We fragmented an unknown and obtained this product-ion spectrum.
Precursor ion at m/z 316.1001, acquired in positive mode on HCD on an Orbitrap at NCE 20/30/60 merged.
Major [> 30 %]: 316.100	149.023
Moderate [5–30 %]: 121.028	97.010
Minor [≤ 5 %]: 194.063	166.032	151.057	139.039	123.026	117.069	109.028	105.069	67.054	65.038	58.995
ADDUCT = [M+H]+
FORMULA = C17H17NO3S
SMILES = O=C(c1ccc2c(c1)OCO2)N1CCC(c2cccs2)CC1
